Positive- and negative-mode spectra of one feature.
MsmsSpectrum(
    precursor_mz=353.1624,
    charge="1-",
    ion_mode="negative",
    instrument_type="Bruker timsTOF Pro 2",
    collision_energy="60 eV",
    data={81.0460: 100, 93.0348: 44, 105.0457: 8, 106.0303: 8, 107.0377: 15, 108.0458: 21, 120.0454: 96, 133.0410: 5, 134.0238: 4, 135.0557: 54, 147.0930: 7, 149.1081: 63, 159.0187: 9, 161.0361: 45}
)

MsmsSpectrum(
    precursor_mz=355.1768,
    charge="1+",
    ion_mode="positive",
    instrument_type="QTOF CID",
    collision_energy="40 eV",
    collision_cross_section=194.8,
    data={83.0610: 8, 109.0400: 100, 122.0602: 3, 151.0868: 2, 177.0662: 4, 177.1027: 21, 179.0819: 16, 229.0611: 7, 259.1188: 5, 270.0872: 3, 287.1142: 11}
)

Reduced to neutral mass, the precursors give 354.1697 from 353.1624 as [M-H]-, 354.1695 from 355.1768 as [M+H]+.
Neutral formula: C19H22N4O3
Formula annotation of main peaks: from the [M-H]- precursor, 161.0361 C8H5N2O2-, 149.1081 C9H13N2-, 135.0557 C7H7N2O-, 120.0454 C7H6NO-, 81.0460 C4H5N2-
Which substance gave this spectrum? 1-cyclopentyl-5-methyl-N-(4-methyl-3-oxo-3,4-dihydro-2H-1,4-benzoxazin-6-yl)-1H-pyrazole-4-carboxamide
Structure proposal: c1nn(C2CCCC2)c(C)c1C(=O)Nc1ccc2c(c1)N(C)C(=O)CO2
